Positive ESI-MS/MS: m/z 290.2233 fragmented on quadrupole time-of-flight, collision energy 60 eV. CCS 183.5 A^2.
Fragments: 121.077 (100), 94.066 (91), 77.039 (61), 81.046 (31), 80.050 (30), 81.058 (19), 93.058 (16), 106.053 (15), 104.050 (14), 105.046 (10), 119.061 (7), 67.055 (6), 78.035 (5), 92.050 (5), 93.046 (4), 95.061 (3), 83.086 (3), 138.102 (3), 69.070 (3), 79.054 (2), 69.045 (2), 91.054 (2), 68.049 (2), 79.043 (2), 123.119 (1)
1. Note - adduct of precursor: [M+H]+
2. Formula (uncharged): C17H27N3O
3. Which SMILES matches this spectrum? CC(C)C1CCC(C(=O)NC2CCc3[nH]ncc3C2)CC1
4. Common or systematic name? (1r,4r)-4-(propan-2-yl)-N-(4,5,6,7-tetrahydro-1H-indazol-5-yl)cyclohexane-1-carboxamide
